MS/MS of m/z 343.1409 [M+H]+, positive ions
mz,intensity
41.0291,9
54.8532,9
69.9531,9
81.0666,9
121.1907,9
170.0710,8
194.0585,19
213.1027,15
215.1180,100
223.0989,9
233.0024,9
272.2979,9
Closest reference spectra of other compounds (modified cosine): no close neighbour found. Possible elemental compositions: C11H24Cl2N6O2 (-0.5 ppm), C17H18N4O4 (+2.4 ppm), C15H20F2N4OS (+3.0 ppm), C14H28ClFN2S2 (-8.8 ppm); 64 CHNOPSFCl formulas within 10 ppm. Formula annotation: C17H18N4O4. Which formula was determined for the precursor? C17H19N4O4+. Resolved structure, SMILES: CCc1ccccc1NC(=O)Cn1c(=O)c(C#N)cn(CCO)c1=O. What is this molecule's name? 2-[5-cyano-3-(2-hydroxyethyl)-2,6-dioxo-1,2,3,6-tetrahydropyrimidin-1-yl]-N-(2-ethylphenyl)acetamide. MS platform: Bruker timsTOF Pro 2. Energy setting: 20/40/60 eV combined.
